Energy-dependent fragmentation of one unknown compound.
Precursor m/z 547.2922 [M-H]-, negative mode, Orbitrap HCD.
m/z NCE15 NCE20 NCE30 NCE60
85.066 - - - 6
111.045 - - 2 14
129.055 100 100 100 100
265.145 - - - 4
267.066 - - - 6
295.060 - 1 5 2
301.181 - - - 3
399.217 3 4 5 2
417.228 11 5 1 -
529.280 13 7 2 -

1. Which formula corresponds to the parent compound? C30H44O9
2. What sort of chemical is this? Prenol lipids
3. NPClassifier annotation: Terpenoids > Triterpenoids > Lanostane, Tirucallane and Euphane triterpenoids
4. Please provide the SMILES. CC(CC(=O)CC(C)(O)C1CC(=O)C2(C)C3=C(C(=O)C(O)C12C)C1(C)CCC(O)C(C)(C)C1CC3O)C(=O)O
5. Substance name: 20-Hydroxylganoderic acid G
6. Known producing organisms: Ganoderma lucidum
